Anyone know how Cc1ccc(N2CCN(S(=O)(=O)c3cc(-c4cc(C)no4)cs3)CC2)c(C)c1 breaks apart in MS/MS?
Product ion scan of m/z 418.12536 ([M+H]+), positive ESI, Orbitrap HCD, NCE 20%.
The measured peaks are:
418.12494	1.00 "C20H24N3O3S2+"
190.14628	0.46 "C12H18N2+"
148.11196	0.19 "C10H14N+"
189.13859	0.03 "C12H17N2+"
